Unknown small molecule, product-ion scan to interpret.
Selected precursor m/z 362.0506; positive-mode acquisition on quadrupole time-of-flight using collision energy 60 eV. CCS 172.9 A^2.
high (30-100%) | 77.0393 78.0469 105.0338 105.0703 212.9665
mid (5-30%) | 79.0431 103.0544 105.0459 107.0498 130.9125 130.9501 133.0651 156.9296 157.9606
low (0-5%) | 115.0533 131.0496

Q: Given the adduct [M+H]+, what is the neutral mass? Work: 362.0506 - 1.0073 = 361.0433 Da.
The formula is C16H16BrN3O2 (+2.0 ppm, RDBE 10).
Fragment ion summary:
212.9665 C7H6BrN2O+, loss of C9H11NO
105.0703 C8H9+, loss of C8H8BrN3O2
105.0338 C7H5O+, loss of C9H12BrN3O
78.0469 C6H6+, loss of C10H11BrN3O2
77.0393 C6H5+, loss of C10H12BrN3O2; phenyl
Solution: 4-bromo-3-cyclopropyl-N-[(2,3-dihydro-1-benzofuran-2-yl)methyl]-1H-pyrazole-5-carboxamide (C16H16BrN3O2), SMILES O=C(NCC1Cc2ccccc2O1)c1[nH]nc(C2CC2)c1Br.
